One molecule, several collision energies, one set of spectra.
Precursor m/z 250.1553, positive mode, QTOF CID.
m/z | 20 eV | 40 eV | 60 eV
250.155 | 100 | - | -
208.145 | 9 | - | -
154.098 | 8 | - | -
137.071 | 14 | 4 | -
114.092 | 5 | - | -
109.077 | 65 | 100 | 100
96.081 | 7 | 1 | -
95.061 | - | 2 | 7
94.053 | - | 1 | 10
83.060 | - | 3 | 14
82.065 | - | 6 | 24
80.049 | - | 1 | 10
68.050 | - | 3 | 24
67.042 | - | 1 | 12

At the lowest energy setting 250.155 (C13H20N3O2+) is the base peak; at the highest, 109.077 (C6H9N2+) is.
Question: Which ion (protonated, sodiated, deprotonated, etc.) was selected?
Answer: [M+H]+
Question: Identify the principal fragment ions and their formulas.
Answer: 137.071 C7H9N2O+, 109.077 C6H9N2+, 83.060 C4H7N2+, 82.065 C5H8N+, 68.050 C4H6N+, 67.042 C4H5N+
Question: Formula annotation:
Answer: C13H19N3O2
Question: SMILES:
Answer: CC(C(=O)N1CCC2CC2(O)C1)c1cnn(C)c1
